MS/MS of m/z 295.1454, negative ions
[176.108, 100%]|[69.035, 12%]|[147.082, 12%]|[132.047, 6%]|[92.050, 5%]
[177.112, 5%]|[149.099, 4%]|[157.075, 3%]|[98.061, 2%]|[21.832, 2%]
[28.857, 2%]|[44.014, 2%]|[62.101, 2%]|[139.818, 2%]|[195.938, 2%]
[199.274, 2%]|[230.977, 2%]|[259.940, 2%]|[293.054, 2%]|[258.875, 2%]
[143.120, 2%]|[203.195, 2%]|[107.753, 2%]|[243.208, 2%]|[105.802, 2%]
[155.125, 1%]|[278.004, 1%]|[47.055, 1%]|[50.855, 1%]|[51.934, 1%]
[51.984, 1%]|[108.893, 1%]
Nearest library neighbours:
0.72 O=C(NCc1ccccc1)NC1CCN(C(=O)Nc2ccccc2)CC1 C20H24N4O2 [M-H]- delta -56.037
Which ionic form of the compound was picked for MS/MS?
[M-H]-
Theoretical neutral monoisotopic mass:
296.1525
Candidate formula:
C18H20N2O2
Fragmentation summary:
176.108 C11H14NO-, 147.082 C10H11O-, 132.047 C8H6NO-, 92.050 C6H6N-, 69.035 C4H5O-
Which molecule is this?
N-[phenyl(phenylcarbamoyl)methyl]butanamide
Inferred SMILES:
CCCC(=O)NC(C(=O)Nc1ccccc1)c1ccccc1
Instrument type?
Bruker timsTOF Pro 2
CE:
40 eV
Collision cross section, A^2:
185.8
